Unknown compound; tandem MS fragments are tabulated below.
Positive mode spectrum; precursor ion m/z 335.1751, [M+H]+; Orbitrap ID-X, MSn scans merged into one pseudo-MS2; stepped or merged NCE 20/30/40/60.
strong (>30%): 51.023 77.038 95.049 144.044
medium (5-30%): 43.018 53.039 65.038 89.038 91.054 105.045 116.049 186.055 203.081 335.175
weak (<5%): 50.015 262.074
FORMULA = C21H22N2O2
SMILES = Cc1onc(-c2ccccc2)c1C(=O)NC(C)CCc1ccccc1
